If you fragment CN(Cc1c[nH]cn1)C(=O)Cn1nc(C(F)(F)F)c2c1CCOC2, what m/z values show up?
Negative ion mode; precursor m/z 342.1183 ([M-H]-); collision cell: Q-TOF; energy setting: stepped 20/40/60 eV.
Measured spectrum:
>30% | 155.043 175.049 232.070 262.081
5-30% | 68.996 135.036
<5% | 149.033 161.033 173.031 205.058
CCS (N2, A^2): 174.2
